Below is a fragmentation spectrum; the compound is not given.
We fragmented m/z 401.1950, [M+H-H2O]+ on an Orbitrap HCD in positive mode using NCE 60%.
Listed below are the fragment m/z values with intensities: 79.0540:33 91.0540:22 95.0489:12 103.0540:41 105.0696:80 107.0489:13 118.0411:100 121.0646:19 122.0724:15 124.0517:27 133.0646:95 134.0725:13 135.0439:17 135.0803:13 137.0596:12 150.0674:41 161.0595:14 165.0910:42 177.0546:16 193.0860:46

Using [M+H-H2O]+, the arithmetic 401.1950 + 17.0033 gives 418.1983 Da for M.
The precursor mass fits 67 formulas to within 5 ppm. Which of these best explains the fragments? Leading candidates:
C18H31ClN4O5 0.0 ppm, 100%
C17H31N4O6P +0.4 ppm, 100%
C21H32F2O4S -1.6 ppm, 100%
C23H30O7 -2.1 ppm, 100%
Parsimony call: C23H30O7 (-2.1 ppm, RDBE 9) beats C18H31ClN4O5, which covers the fragments equally but needs more heteroatom kinds.
Top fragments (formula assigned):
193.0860 C11H13O3+, loss of C12H16O3
165.0910 C10H13O2+, loss of C13H16O4
150.0674 C9H10O2+, loss of C14H19O4
133.0646 C9H9O+, loss of C14H20O5
118.0411 C8H6O+, loss of C15H23O5
105.0696 C8H9+, loss of C15H20O6
103.0540 C8H7+, loss of C15H22O6
Structural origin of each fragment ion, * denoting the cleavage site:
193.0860 *Oc1c(OC)cc(CC=C)cc1OC
150.0674 *Cc1cc(OC)c(*)c(OC)c1
Output: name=2-(4-Allyl-2,6-dimethoxyphenoxy)-1-(3,4,5-trimethoxyphenyl)-1-propanol; formula=C23H30O7; smiles=c1(OC(C)C(O)c2cc(OC)c(OC)c(OC)c2)c(OC)cc(CC=C)cc1OC
To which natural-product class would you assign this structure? Shikimates and Phenylpropanoids; Lignans; Neolignans
What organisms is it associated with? Rhaphidophora decursiva
